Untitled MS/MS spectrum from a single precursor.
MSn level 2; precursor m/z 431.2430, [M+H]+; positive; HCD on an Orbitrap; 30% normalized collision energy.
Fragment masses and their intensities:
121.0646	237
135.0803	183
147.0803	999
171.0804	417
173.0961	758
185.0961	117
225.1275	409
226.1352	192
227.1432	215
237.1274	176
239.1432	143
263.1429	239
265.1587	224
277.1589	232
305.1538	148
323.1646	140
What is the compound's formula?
C25H34O6
Q: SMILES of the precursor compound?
CCCC1OC2CC3C4CCC5=CC(=O)C=CC5(C)C4C(O)CC3(C)C2(C(=O)CO)O1
Name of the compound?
budesonide
